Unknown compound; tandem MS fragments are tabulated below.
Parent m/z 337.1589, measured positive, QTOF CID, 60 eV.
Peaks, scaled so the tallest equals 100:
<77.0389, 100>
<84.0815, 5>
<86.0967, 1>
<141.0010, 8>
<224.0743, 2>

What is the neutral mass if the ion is [M+H]+? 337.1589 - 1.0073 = 336.1516 Da.
Elemental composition C17H24N2O3S (+2.6 ppm, RDBE 7), picked from 50 formulas within 10 ppm.
Working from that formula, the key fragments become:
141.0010 C6H5O2S+, loss of C11H20N2O
84.0815 C5H10N+, loss of C12H15NO3S; tetrahydropyridinium (piperidine type)
77.0389 C6H5+, loss of C11H20N2O3S; phenyl
Assign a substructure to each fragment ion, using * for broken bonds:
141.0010 *S(=O)(=O)c1ccccc1
84.0815 *N1CCCCC1
77.0389 *c1ccccc1
The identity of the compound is O=C(C1CCCCN1S(=O)(=O)c1ccccc1)N1CCCCC1, formula C17H24N2O3S.
